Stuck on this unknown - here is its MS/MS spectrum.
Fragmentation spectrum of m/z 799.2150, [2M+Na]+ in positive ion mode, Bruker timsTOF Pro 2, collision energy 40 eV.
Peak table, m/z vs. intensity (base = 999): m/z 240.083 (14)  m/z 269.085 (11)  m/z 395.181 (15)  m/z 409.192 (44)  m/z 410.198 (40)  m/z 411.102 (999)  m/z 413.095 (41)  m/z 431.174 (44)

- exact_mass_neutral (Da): 388.1127
- Precursor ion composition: C32H48N4NaO10S4+
- Determine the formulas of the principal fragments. 411.102 C16H24N2NaO5S2+
- Fragment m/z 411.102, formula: C16H24N2NaO5S2+
- Proposed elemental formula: C16H24N2O5S2
- how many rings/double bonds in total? 6
- What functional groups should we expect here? carboxylic acid, amide, sulfonamide, piperidine, thiophene
- What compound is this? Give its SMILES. Cc1csc(C(=O)O)c1S(=O)(=O)NC1CCN(C(=O)C(C)(C)C)CC1
